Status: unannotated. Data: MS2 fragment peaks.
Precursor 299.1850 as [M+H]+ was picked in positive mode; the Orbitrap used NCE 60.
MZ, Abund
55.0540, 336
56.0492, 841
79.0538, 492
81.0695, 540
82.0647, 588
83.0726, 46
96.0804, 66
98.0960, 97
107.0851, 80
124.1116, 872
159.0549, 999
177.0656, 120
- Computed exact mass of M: 298.1794
- Give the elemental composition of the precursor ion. C17H23N4O+
- Annotate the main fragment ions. 159.0549 C9H7N2O+, 124.1116 C8H14N+, 82.0647 C5H8N+, 81.0695 C6H9+, 56.0492 C3H6N+
- What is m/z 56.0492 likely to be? C3H6N+
- The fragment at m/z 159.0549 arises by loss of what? C8H16N2
- what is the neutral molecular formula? C17H22N4O
- Unsaturation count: 9
- Anyone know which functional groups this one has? amide; secondary amine; benzene ring; piperidine; pyrazole
- Give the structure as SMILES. Cn1nc(C(=O)NC2CC3CCCC(C2)N3)c2ccccc21
